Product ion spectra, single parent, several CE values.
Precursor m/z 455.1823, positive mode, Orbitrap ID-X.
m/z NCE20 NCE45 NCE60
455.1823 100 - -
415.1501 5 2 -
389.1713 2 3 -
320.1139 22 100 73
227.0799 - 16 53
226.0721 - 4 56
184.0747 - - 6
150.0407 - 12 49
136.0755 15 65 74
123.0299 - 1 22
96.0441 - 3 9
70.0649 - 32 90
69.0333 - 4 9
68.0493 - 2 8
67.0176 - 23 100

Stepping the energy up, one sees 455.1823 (C25H23N6O3+) lose its lead to 67.0176 (C4H3O+).
{"adduct": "[M+H]+", "formula": "C25H22N6O3", "smiles": "CC#CC(=O)N1CCC(n2c(=O)n(-c3ccc(Oc4ccccc4)cc3)c3c(N)ncnc32)C1", "name": "Tirabrutinib"}
